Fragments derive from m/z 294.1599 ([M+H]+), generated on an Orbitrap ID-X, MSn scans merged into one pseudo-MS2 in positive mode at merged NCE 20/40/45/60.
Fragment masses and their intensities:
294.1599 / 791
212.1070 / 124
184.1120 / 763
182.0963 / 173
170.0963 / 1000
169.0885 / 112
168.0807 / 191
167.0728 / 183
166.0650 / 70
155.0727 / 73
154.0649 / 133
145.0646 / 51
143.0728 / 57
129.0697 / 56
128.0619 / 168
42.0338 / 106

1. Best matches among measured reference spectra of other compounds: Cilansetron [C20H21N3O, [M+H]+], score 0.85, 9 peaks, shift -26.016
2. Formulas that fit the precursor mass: C10H20F5N3O (-0.1 ppm), C18H19N3O (-0.6 ppm), C10H21ClFN7 (-1.6 ppm), C13H19F4N3 (+3.8 ppm), C15H20FN3O2 (-4.5 ppm); 8 CHNOPSFCl formulas within 5 ppm
3. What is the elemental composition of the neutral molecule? C18H19N3O
4. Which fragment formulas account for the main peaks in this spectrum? 184.1120 C13H14N+; 182.0963 C13H12N+; 170.0963 C12H12N+; 168.0807 C12H10N+; 167.0728 C12H9N+
5. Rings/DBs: 11
6. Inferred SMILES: Cc1nccn1CC1CCc2c(c3ccccc3n2C)C1=O
7. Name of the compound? ondansetron
